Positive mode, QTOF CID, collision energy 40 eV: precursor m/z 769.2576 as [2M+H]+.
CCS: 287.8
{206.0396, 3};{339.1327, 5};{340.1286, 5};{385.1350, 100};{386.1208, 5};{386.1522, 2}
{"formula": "C19H20N4O3S"}
